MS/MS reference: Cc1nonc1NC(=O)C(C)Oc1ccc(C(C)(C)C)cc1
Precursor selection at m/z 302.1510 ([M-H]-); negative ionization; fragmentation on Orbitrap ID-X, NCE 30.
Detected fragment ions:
up to 5%: 245.129 / 67.030 [C3H3N2-] / 261.125
5 to 30%: 41.998 [CNO-] / 302.151 [C16H20N3O3-]
over 30%: 111.019 [C4H3N2O2-] / 149.097 [C10H13O-]
